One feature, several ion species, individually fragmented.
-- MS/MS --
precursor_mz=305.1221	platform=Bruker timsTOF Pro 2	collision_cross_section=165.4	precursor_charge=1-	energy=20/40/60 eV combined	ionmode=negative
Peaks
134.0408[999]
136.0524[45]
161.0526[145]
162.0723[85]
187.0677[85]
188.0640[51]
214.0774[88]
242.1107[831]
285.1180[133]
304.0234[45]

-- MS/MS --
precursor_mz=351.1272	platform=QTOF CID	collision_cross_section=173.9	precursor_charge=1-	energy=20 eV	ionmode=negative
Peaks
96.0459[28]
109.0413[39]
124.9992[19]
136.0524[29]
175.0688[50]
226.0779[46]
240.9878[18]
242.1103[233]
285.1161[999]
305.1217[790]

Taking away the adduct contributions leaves 306.1294 from 305.1221 as [M-H]-, 306.1290 from 351.1272 as [M+HCOO]-.
Proposed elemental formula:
C15H16F2N4O
Key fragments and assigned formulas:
from the [M-H]- precursor, 285.1180 C15H14FN4O-, 214.0774 C12H9FN3-, 187.0677 C11H8FN2-, 161.0526 C9H6FN2-, 136.0524 C6H6N3O-
SMILES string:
C(c1ccnn1-c1ccc(F)cc1)N1CC(F)CC1C(N)=O
